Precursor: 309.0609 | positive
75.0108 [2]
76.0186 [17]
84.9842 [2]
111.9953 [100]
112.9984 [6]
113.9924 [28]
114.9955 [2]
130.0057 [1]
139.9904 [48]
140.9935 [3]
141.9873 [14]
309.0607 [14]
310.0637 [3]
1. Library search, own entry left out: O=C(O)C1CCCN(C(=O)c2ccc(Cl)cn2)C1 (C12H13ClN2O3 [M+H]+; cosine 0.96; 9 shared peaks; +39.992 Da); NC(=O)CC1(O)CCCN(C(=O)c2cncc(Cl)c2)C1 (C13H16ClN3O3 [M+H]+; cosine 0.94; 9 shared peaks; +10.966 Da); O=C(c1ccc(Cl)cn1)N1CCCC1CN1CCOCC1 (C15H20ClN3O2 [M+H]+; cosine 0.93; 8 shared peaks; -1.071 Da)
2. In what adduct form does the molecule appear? [M+H]+
3. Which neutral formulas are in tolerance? C9H15F3O6S (-1.7 ppm), C15H11ClF2N2O (+2.7 ppm), C11H15F2N2O2PS (-7.7 ppm), C9H18F2O5S2 (-8.9 ppm); 74 CHNOPSFCl formulas within 10 ppm
4. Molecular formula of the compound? C15H11ClF2N2O
5. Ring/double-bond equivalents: 10
6. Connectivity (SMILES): O=C(c1ccc(Cl)cn1)N1CCCc2c(F)cc(F)cc21
7. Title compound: 1-(5-chloropyridine-2-carbonyl)-5,7-difluoro-1,2,3,4-tetrahydroquinoline
8. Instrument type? Bruker timsTOF Pro 2
9. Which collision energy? 20/40/60 eV combined
10. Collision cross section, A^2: 165.0
